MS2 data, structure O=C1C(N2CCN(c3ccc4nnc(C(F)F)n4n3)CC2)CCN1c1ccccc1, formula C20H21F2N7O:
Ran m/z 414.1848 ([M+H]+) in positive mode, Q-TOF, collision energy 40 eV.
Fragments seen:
strong (>30%): 106.066 201.104 [C12H13N2O+] 281.132 [C12H15F2N6+] 295.156 346.178
medium (5-30%): 83.062 [C4H7N2+] 84.069 [C4H8N2+] 111.092 [C6H11N2+] 135.079 158.062 [C10H8NO+] 160.076 [C10H10NO+] 161.084 162.092 [C10H12NO+] 171.048 [C6H5F2N4+] 212.075 [C8H8F2N5+] 238.089 [C10H10F2N5+] 253.101 254.110 374.173 [C20H20N7O+] 414.185 [C20H22F2N7O+]
CCS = 186.4
